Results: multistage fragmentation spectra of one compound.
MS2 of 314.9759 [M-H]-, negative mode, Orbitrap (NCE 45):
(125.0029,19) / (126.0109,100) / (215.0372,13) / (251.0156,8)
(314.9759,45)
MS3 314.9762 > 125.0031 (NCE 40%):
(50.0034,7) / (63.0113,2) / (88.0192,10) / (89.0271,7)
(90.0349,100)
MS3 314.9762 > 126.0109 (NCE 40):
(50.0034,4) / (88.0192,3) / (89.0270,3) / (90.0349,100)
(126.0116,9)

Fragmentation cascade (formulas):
C12H9Cl2N2O2S- -(C6H4ClNO2S)-> C6H5ClN-
1. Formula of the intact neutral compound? C12H10Cl2N2O2S
2. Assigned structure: Nc1cc(S(=O)(=O)Nc2ccccc2Cl)ccc1Cl
